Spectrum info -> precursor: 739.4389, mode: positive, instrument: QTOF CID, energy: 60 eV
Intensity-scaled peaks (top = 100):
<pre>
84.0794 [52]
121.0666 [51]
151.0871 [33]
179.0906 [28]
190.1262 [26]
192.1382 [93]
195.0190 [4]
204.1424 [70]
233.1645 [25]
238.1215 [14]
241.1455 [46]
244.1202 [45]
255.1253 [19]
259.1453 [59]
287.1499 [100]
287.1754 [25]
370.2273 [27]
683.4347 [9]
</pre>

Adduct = [2M+H]+
Formula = C20H27N5O2
Fragments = 287.1499 C15H19N4O2+; 192.1382 C12H18NO+; 84.0794 C5H10N+
Smiles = COc1ccccc1CC1CCCN1C(=O)c1cn(C2CCNCC2)nn1
